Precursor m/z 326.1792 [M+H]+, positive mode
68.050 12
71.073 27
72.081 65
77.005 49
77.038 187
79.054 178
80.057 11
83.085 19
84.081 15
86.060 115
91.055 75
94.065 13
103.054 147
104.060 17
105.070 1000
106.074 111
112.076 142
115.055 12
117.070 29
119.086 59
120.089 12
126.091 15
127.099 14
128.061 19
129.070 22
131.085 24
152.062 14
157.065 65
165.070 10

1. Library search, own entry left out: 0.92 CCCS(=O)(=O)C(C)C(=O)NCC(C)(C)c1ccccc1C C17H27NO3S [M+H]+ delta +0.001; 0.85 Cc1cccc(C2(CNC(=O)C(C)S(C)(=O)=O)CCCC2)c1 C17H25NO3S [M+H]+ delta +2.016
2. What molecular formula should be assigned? C17H27NO3S
3. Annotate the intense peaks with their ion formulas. 157.065 C11H9O+; 119.086 C9H11+; 91.055 C7H7+; 86.060 C4H8NO+; 79.054 C6H7+; 77.038 C6H5+; 77.005 C2H5OS+; 72.081 C4H10N+
4. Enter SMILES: Cc1ccccc1C(C)(C)CNC(=O)C(C)S(=O)(=O)C(C)C
5. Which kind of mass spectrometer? Bruker timsTOF Pro 2
6. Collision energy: 60 eV
7. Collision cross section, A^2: 173.8
